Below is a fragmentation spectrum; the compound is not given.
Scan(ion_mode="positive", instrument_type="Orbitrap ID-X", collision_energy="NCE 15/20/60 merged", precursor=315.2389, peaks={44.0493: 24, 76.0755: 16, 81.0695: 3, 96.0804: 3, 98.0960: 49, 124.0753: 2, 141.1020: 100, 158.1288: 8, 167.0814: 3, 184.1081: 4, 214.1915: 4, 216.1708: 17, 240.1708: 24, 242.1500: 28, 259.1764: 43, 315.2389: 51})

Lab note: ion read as [M+H]+, so M = 315.2389 - 1.0073 = 314.2316 Da.
C15H30N4O3 (-0.5 ppm, RDBE 3) is the single formula within the 5 ppm limit.
Given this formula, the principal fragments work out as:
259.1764 C11H23N4O3+, loss of butene (C4H8)
242.1500 C11H20N3O3+, loss of C4H11N
240.1708 C12H22N3O2+, loss of C3H9NO
141.1020 C7H13N2O+, loss of C8H18N2O2
98.0960 C6H12N+, loss of C9H19N3O3
Portions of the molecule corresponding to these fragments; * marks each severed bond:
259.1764 *NC(=O)N1CCC(CNC(=O)NCCOC)CC1
242.1500 *C(=O)N1CCC(CNC(=O)NCCOC)CC1
240.1708 *C(=O)NCC1CCN(C(=O)NC(C)(C)C)CC1
98.0960 *CC1CCN(*)CC1
With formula C15H30N4O3, the structure that explains the spectrum is COCCNC(=O)NCC1CCN(C(=O)NC(C)(C)C)CC1.
